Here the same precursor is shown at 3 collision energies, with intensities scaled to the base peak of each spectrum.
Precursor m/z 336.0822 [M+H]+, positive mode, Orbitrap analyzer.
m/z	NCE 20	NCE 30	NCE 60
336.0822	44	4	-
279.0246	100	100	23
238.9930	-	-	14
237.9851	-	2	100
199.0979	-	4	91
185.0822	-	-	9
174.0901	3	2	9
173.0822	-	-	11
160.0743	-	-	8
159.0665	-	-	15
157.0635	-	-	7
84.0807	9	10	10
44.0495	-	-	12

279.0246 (C11H12BrN4+) is most intense at low collision energy but is overtaken by 237.9851 (C8H7BrN4+) at high collision energy.
Identify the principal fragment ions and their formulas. 279.0246 C11H12BrN4+, 238.9930 C8H8BrN4+, 237.9851 C8H7BrN4+, 199.0979 C11H11N4+, 173.0822 C9H9N4+, 44.0495 C2H6N+. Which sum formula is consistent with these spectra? C14H18BrN5. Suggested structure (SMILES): n1cnc(N2CCN(C)CC2)c2c(Br)cn(C3CC3)c12.
